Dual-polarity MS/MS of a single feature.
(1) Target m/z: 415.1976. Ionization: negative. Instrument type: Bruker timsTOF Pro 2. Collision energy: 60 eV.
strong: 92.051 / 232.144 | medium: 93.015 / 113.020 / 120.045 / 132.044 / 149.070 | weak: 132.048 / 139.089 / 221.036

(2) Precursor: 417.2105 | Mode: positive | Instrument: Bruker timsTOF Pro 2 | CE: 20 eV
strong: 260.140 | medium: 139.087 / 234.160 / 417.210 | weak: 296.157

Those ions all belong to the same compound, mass 416.2049 from 415.1976 as [M-H]-, 416.2032 from 417.2105 as [M+H]+.
Provide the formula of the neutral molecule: C22H26F2N4O2
Top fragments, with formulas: from the [M-H]- precursor, 232.144 C13H18N3O-; 120.045 C7H6NO-; 113.020 C6H3F2-; 93.015 C6H2F-; 92.051 C6H6N-
Give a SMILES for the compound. CC(NC(=O)NC1CCN(CC(=O)Nc2ccccc2)CC1)c1ccc(F)c(F)c1
Exam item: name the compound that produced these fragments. 2-[4-({[1-(3,4-difluorophenyl)ethyl]carbamoyl}amino)piperidin-1-yl]-N-phenylacetamide
